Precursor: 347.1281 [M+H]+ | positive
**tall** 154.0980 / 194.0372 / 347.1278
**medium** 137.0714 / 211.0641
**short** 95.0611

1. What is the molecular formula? C17H19ClN4O2
2. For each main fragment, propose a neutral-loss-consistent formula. 211.0641 C10H12ClN2O+; 194.0372 C10H9ClNO+; 154.0980 C7H12N3O+; 137.0714 C7H9N2O+
3. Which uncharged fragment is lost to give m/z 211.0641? C7H8N2O
4. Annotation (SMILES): C(Cc1cnn(C)c1)C(=O)NC1CC(=O)N(c2ccccc2Cl)C1
5. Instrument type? Bruker timsTOF Pro 2
6. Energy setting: 20 eV
